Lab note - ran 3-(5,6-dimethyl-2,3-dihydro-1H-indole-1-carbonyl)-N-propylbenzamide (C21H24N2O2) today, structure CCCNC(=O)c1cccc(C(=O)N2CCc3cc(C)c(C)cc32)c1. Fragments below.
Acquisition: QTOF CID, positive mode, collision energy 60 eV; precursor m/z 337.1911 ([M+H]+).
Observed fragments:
BEGIN PEAKS
- 234.092;8
- 190.087;20
- 162.092;17
- 146.097;4
- 144.081;4
- 133.053;8
- 133.029;26
- 131.073;4
- 120.045;70
- 119.086;4
- 117.070;5
- 106.066;6
- 105.034;16
- 103.018;46
- 93.034;5
- 92.050;100
- 91.055;9
- 77.039;26
- 75.023;38
- 74.016;7
END PEAKS
CCS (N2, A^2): 192.0
